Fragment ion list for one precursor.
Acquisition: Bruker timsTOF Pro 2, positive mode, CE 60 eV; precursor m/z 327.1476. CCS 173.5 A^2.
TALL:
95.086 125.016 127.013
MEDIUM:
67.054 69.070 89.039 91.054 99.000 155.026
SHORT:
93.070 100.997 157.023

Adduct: [M+H]+
Formula: C16H23ClN2O3
Smiles: COc1cccc(Cl)c1CNC(=O)NCC1CCC(C)(C)O1
